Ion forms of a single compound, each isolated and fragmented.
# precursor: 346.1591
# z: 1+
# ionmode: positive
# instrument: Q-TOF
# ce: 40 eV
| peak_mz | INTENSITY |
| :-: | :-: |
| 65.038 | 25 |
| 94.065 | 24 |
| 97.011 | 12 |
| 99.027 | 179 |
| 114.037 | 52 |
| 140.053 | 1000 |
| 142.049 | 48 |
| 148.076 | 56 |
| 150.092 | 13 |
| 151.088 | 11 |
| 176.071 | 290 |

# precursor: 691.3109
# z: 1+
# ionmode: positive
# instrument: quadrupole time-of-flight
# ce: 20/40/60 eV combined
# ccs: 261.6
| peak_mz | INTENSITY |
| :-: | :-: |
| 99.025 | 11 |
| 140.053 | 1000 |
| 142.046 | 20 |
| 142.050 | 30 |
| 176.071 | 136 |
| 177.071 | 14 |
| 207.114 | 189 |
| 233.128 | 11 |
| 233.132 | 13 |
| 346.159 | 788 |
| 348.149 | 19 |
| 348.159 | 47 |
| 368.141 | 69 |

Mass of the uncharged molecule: 345.1518 from 346.1591 as [M+H]+; 345.1518 from 691.3109 as [2M+H]+.
Which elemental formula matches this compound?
C18H23N3O2S
Identify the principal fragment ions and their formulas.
from the [M+H]+ precursor, 176.071 C10H10NO2+; 148.076 C9H10NO+; 140.053 C7H10NS+; 114.037 C5H8NS+
What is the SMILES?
CCC(=O)Nc1cccc(C(=O)N(C)C(C)c2sc(C)nc2C)c1
What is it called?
N-[1-(2,4-dimethyl-1,3-thiazol-5-yl)ethyl]-N-methyl-3-propanamidobenzamide
